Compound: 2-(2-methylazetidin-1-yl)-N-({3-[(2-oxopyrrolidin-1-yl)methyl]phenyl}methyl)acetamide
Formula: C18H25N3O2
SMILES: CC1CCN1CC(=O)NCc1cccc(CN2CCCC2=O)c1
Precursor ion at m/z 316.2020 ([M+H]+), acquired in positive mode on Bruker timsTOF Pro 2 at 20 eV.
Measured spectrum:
30-100%	217.134, 274.155, 316.202
5-30%	188.107, 205.134, 262.155
CCS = 170.2
